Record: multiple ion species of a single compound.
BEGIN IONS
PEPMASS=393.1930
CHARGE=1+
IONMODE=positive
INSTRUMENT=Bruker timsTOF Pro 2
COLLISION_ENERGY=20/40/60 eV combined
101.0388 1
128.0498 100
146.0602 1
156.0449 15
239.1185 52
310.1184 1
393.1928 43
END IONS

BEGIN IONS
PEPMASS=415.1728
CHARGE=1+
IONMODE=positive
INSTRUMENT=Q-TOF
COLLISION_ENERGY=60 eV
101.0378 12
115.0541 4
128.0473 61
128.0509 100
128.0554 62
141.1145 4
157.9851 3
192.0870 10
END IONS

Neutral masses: 392.1857 from 393.1930 as [M+H]+, 392.1836 from 415.1728 as [M+Na]+.
{"formula": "C22H24N4O3", "fragments": "from the [M+Na]+ precursor, 192.0870 C8H13N2NaO2+; 128.0509 C9H6N+", "smiles": "O=C(c1ccc2ccccc2n1)N1CCCCC1c1nnc(C2CCOCC2)o1", "name": "2-{2-[5-(oxan-4-yl)-1,3,4-oxadiazol-2-yl]piperidine-1-carbonyl}quinoline"}
